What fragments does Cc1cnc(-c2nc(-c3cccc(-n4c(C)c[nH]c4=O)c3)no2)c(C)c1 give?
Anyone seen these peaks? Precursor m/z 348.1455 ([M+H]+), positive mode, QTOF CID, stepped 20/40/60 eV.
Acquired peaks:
106.066/100  134.061/31  77.039/15  79.055/14  348.146/13  124.076/4
Ion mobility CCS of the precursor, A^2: 192.1
